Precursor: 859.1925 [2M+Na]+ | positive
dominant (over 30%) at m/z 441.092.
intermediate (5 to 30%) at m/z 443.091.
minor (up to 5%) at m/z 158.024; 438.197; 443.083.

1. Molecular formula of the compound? C20H22N2O4S2
2. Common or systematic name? 2-benzamido-N-(1,1-dioxo-1lambda6-thiolan-3-yl)-4,5,6,7-tetrahydro-1-benzothiophene-3-carboxamide
3. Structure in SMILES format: O=C(Nc1sc2c(c1C(=O)NC1CCS(=O)(=O)C1)CCCC2)c1ccccc1
4. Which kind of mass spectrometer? Bruker timsTOF Pro 2
5. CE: stepped 20/40/60 eV
6. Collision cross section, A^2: 273.1
